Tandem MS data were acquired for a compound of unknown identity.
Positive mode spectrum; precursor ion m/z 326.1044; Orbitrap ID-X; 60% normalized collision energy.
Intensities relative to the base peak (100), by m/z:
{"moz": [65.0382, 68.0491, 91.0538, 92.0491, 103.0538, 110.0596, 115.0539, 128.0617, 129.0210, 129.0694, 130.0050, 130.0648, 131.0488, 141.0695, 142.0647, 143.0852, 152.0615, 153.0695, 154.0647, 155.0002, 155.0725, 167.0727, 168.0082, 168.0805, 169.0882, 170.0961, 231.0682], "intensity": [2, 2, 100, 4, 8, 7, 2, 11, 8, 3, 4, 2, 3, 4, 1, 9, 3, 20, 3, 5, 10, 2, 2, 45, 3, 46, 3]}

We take [M+H]+, so the intact neutral weighs 326.1044 - 1.0073 = 325.0971 Da.
Searched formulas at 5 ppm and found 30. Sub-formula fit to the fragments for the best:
C9H20N5O4PS -0.7 ppm, 97%
C8H14ClF2N9O -2.1 ppm, 100%
C17H16N3O2P -2.7 ppm, 99%
C18H16ClN3O -3.3 ppm, 100%
C15H19NO5S -3.9 ppm, 99%
Both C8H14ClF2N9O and C18H16ClN3O rationalize the MS/MS pattern to the same extent, and the correct formula is C18H16ClN3O (-3.3 ppm, RDBE 12).
Going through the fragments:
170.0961 C12H12N+, loss of C6H5ClN2O
168.0805 C12H10N+, loss of C6H7ClN2O
153.0695 C12H9+, loss of C6H8ClN3O
129.0210 C5H6ClN2+, loss of C13H11NO
110.0596 C6H8NO+, loss of C12H9ClN2
103.0538 C8H7+, loss of C10H10ClN3O
91.0538 C7H7+, loss of C11H10ClN3O; benzyl/tropylium
Matched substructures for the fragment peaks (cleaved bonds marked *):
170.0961 *C(Cc1ccccc1)n1cccc1
168.0805 *C(Cc1ccccc1)n1cccc1
129.0210 *Nc1ccc(Cl)cn1
110.0596 *C(=O)C(*)n1cccc1
Confirmed: O=C(Nc1ccc(Cl)cn1)C(Cc1ccccc1)n1cccc1 (C18H16ClN3O).
